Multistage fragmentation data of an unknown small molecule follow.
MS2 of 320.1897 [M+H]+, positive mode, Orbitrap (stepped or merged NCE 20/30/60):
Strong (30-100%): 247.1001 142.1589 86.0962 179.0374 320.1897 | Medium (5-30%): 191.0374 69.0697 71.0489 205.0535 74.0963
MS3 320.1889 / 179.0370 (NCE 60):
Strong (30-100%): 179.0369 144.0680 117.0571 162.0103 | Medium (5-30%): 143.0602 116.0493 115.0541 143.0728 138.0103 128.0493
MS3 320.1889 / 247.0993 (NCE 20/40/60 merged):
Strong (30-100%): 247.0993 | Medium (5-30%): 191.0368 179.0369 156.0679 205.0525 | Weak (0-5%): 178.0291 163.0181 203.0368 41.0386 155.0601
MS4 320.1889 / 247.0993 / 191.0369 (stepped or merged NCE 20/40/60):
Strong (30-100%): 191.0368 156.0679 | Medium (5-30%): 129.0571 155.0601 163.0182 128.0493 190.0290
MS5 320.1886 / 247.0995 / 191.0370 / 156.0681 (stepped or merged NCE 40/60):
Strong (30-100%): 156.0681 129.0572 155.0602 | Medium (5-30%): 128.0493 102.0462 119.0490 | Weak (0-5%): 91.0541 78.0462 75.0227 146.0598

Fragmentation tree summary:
C18H27ClN3+, minus C9H19N gives C9H8ClN2+
C18H27ClN3+, minus C4H11N gives C14H16ClN2+, minus C4H8 gives C10H8ClN2+, minus Cl gives C10H8N2+
FORMULA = C18H26ClN3
CLASS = Organoheterocyclic compounds > Quinolines and derivatives > Aminoquinolines and derivatives
SMILES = CCN(CC)CCCC(C)Nc1ccnc2cc(Cl)ccc12
NAME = Chloroquine
